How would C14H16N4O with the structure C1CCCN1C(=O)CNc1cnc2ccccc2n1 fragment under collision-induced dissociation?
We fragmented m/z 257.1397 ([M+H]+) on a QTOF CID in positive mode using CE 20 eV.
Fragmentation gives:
strong (>30%): 158.072 186.067
medium (5-30%): 72.081
weak (<5%): 257.140
